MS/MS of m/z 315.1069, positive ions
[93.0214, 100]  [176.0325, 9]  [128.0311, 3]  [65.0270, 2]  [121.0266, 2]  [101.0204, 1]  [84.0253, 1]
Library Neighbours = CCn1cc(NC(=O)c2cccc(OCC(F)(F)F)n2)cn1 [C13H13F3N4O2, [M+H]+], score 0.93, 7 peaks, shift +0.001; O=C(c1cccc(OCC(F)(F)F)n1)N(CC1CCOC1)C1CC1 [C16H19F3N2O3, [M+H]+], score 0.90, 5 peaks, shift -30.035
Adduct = [M+H]+
Neutral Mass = 314.0991
Formula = C13H13F3N4O2
Precursor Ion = C13H14F3N4O2+
Fragments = 176.0325 C7H5F3NO+
Rdbe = 8
Groups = amide; pyridine; pyrazole; trifluoromethyl
Smiles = CCc1cc(NC(=O)c2cccc(OCC(F)(F)F)n2)[nH]n1
Name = N-(3-ethyl-1H-pyrazol-5-yl)-6-(2,2,2-trifluoroethoxy)pyridine-2-carboxamide
Instrument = Bruker timsTOF Pro 2
Collision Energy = 60 eV
Ccs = 168.8
